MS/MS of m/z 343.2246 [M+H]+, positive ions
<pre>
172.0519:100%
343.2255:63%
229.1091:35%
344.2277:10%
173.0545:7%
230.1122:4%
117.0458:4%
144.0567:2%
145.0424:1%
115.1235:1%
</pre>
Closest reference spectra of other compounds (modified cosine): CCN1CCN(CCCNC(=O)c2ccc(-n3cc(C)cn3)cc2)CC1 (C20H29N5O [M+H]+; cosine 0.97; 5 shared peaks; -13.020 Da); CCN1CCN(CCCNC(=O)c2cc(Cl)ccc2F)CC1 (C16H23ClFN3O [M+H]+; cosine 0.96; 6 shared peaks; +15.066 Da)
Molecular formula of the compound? C18H26N6O
Parent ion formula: C18H27N6O+
SMILES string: CCN1CCN(CCCNC(=O)c2cnn(-c3cccnc3)c2)CC1
Which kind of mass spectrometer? Bruker timsTOF Pro 2
CE: 20/40/60 eV combined
CCS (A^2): 190.7
